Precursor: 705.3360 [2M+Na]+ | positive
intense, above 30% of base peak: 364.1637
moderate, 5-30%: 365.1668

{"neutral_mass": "341.1739", "formula": "C19H23N3O3", "fragments": "364.1637 C19H23N3NaO3+", "instrument": "Bruker timsTOF Pro 2", "collision_energy": "20 eV", "ccs": "263.7"}
